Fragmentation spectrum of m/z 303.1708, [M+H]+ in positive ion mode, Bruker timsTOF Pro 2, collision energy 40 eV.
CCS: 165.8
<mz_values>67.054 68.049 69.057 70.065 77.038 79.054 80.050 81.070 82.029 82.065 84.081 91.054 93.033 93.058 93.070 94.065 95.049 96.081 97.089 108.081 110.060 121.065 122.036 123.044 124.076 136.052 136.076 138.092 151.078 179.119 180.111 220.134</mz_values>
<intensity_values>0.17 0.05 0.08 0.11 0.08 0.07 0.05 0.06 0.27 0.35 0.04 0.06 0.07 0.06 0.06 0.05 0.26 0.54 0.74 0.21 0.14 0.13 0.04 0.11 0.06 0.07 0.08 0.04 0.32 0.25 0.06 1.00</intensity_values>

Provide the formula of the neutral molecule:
C17H22N2O3
Annotation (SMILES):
COc1ccccc1OCCN1CCCC1c1cc(C)no1
